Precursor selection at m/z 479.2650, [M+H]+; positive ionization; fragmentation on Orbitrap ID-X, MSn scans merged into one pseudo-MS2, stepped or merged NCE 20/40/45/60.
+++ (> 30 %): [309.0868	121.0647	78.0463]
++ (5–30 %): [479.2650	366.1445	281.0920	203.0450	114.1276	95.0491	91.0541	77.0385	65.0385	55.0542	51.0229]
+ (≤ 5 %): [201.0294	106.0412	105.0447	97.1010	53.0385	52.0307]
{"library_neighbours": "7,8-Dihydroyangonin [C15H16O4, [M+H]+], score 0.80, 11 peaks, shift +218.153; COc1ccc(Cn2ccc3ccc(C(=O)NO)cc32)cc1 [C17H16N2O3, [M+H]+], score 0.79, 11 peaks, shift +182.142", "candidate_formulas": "C27H34N4O4 (-0.6 ppm), C17H40F2N6O3S2 (+1.2 ppm), C18H40ClFN4O7 (+1.6 ppm), C14H39ClN10O4S (+2.6 ppm), C18H33F3N10S (+3.1 ppm); 77 CHNOPSFCl formulas within 5 ppm", "formula": "C27H34N4O4", "rdbe": "13", "groups": "amide; methoxy; tertiary amine; benzene ring; piperidine; pyrimidine", "smiles": "c1cc(C(=O)NCCCN2CCCCC2CC)cc2[nH]c(=O)n(Cc3ccc(OC)cc3)c(=O)c12"}
